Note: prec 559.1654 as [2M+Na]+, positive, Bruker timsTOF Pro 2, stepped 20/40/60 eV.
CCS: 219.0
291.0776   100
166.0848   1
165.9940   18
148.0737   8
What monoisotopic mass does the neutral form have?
268.0882
Which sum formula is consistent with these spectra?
C12H16N2O3S
Inferred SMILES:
O=C(O)CC1CCCCN1C(=O)Cc1cscn1
